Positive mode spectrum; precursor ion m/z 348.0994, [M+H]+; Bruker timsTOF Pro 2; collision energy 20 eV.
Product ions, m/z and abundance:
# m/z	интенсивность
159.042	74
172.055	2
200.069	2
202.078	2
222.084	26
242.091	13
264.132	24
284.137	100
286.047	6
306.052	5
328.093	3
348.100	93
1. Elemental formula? C14H16F3N3O2S
2. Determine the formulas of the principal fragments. 306.052 C11H11F3N3O2S+, 286.047 C11H10F2N3O2S+, 159.042 C8H6F3+
3. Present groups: sulfone; benzene ring; trifluoromethyl
4. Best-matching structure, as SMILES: CCCn1c(C)nnc1S(=O)(=O)Cc1ccccc1C(F)(F)F
